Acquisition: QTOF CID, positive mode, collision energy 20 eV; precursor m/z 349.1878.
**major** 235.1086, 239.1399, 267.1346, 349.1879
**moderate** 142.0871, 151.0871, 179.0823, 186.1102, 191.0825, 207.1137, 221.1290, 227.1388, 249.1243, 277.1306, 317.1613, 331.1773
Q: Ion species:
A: [M+H]+
Q: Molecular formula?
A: C17H24N4O4
Q: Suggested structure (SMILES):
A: COCC1CN(C(=O)c2cc(Cn3cc(C)cn3)on2)CC(C)(C)O1
